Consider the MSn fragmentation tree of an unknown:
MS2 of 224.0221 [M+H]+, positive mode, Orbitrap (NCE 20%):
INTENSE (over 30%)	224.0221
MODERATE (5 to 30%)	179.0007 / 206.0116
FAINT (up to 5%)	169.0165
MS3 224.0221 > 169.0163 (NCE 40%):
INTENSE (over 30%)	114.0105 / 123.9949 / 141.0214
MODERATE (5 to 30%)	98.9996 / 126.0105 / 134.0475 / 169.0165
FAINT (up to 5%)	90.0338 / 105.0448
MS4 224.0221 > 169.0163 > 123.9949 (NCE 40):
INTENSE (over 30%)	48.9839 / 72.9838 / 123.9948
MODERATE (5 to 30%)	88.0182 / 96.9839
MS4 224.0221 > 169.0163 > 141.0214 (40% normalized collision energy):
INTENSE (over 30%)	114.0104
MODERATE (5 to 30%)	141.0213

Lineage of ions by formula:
C9H7ClN3O2+ -(C2HNO)-> C7H6ClN2O+ -(CH3NO)-> C6H3ClN+
C9H7ClN3O2+ -(C2HNO)-> C7H6ClN2O+ -(CO)-> C6H6ClN2+
Proposed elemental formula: C9H6ClN3O2
Annotated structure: O=C(O)c1cc(Cl)ccc1-n1cncn1
Which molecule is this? 5-CHLORO-2-(1H-1,2,4-TRIAZOL-1-YL)BENZOIC ACID
